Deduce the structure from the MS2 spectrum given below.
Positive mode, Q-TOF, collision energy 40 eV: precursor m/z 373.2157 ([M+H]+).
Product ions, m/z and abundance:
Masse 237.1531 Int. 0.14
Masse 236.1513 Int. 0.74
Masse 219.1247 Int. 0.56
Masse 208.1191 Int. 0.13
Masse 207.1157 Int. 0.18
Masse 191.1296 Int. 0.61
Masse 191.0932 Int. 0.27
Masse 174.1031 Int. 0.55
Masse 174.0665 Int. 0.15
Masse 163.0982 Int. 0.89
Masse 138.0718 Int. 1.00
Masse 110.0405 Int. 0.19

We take [M+H]+, so the intact neutral weighs 373.2157 - 1.0073 = 372.2084 Da.
Mass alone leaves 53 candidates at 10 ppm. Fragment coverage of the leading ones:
C16H26F2N6O2 -0.3 ppm, 97%
C19H25FN6O +2.8 ppm, 100%
C18H29FN2O5 +6.4 ppm, 97%
Candidates C19H25FN6O and C16H26F2N6O2 share identical fragment coverage; final call C19H25FN6O (+2.8 ppm, RDBE 10).
Given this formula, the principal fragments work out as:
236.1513 C11H18N5O+, loss of C8H8FN
219.1247 C11H15N4O+, loss of C8H11FN2
191.1296 C10H15N4+, loss of C9H11FN2O
191.0932 C9H11N4O+, loss of C10H15FN2
174.1031 C10H12N3+, loss of C9H14FN3O
163.0982 C8H11N4+, loss of C11H15FN2O
138.0718 C8H9FN+, loss of C11H17N5O
Rough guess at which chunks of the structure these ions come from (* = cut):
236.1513 *NC1CCN(c2nc(C(N)=O)nc(C)c2C)C1
219.1247 *C1CCN(c2nc(C(N)=O)nc(C)c2C)C1
191.1296 *NC1CCN(c2nc(*)nc(C)c2C)C1
174.1031 *c1nc(C)c(C)c(N2CCC(*)C2)n1
It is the C19H25FN6O compound drawn as CCC(NC1CCN(c2nc(C(N)=O)nc(C)c2C)C1)c1ccc(F)cn1.
